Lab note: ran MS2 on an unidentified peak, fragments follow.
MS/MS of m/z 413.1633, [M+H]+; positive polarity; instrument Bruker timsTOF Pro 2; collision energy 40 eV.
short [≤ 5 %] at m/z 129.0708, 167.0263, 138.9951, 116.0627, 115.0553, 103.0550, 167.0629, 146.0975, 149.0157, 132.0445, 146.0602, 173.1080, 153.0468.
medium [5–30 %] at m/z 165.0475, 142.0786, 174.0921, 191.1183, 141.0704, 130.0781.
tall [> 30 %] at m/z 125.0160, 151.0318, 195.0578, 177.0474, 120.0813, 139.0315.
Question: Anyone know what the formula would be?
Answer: C23H25ClN2O3
Question: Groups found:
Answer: amide; lactam; benzene ring; aryl chloride
Question: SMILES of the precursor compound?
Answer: Cc1ccc(N2CCC(NC(=O)C3(c4ccccc4Cl)CCOCC3)C2=O)cc1
Question: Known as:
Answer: 4-(2-chlorophenyl)-N-[1-(4-methylphenyl)-2-oxopyrrolidin-3-yl]oxane-4-carboxamide
